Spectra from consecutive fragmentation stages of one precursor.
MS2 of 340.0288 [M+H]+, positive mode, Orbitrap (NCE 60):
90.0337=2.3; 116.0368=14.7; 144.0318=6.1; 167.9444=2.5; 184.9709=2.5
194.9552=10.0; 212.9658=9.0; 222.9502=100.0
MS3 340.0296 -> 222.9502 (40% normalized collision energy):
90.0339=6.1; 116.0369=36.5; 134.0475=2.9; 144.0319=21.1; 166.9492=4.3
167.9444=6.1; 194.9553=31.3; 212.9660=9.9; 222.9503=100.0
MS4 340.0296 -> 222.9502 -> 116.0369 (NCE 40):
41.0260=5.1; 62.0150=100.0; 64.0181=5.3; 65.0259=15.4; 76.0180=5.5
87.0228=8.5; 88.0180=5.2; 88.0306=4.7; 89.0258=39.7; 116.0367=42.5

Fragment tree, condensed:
C13H15BrN3O3+ -(C5H11NO2)-> C8H4BrN2O+ -(CBrO)-> C7H4N2+
Formula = C13H14BrN3O3
Smiles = O=C(NCC1COCCO1)c1cnn2cccc(Br)c12
